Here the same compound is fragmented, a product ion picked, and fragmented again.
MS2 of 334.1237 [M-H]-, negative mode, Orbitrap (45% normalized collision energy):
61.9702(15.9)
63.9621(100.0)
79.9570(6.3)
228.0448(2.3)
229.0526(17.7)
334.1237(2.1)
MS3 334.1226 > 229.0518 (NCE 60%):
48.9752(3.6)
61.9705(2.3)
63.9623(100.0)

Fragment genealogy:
C16H20N3O3S- -(C8H9)-> C8H11N3O3S-
formula: C16H21N3O3S
smiles: Cc1cccc(CS(=O)(=O)Nc2cnn(C3CCOCC3)c2)c1
